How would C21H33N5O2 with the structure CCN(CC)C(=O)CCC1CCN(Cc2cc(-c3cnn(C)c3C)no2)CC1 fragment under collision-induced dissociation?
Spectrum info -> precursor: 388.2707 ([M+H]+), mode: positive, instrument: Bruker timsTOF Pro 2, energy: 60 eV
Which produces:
Abundant [> 30 %]	100.0763 [C5H10NO+]	182.1547 [C11H20NO+]
Less abundant [5–30 %]	72.0450 [C3H6NO+]	74.0970 [C4H12N+]	81.0707 [C6H9+]	95.0860 [C7H11+]	109.0660 [C7H9O+]	110.0972 [C7H12N+]	122.0716 [C6H8N3+]	124.1130 [C8H14N+]	148.0877 [C8H10N3+]	152.1082 [C9H14NO+]
